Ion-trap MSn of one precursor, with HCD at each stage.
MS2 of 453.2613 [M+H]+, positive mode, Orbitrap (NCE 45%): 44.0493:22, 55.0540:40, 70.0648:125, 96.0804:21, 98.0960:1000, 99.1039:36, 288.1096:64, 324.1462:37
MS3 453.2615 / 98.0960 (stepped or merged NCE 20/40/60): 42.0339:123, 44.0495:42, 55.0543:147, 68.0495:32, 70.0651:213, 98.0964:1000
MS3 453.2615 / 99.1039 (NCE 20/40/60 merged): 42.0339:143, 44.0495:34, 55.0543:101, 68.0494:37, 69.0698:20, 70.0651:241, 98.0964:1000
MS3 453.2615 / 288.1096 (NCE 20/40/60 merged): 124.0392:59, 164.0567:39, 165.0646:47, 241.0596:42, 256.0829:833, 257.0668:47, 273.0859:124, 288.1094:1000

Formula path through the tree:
C24H33N6O3+, minus C18H21N5O3 gives C6H12N+
C24H33N6O3+, minus C18H20N5O3 gives C6H13N+
C24H33N6O3+, minus C11H19N gives C13H14N5O3+
Q: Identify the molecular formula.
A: C24H32N6O3
Q: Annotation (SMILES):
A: COc1cc(OC2CCN(C)CC2)ccc1Nc1ncc2c(n1)n(C1CCCC1)c(=O)n2C
